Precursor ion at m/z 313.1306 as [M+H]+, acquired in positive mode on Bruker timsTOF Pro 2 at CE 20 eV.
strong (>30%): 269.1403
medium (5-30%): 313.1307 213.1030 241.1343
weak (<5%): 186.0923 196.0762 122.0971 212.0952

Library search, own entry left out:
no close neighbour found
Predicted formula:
C16H16N4O3
Identify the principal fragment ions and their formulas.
269.1403 C15H17N4O+
Canonical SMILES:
CCn1nnc(C)c1C=C(CC(=O)O)c1nc2ccccc2o1
